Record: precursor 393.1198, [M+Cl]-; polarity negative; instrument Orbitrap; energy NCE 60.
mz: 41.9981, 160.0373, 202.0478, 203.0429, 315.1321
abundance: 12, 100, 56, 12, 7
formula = C17H21F3N2O3
groups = amide, alcohol, benzene ring, trifluoromethyl
smiles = CC(=O)Nc1cc(C(=O)NC2CCC(CO)CC2)cc(C(F)(F)F)c1
